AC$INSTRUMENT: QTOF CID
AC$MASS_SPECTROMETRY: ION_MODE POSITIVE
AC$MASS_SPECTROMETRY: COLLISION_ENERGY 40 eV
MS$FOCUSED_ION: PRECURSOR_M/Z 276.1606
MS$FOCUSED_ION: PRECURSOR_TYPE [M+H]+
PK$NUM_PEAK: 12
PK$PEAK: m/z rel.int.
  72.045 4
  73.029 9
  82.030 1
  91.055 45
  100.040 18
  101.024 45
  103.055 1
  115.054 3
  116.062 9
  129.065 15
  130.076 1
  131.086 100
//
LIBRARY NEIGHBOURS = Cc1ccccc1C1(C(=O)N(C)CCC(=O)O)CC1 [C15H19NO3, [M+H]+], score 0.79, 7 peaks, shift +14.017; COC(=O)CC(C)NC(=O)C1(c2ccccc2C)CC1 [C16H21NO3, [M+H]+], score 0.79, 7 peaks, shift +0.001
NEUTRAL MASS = 275.1521
CANDIDATE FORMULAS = C16H21NO3 (+4.3 ppm), C14H18FN5 (-4.7 ppm), C13H25NO3S (-8.0 ppm), C10H22N5O2P (+8.0 ppm); 11 CHNOPSFCl formulas within 10 ppm
FORMULA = C16H21NO3
DIAGNOSTIC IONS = 91.055 = benzyl/tropylium
SMILES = CCOC(=O)CCC(=O)NC1(C)Cc2ccccc2C1
NAME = ethyl 3-[(2-methyl-2,3-dihydro-1H-inden-2-yl)carbamoyl]propanoate
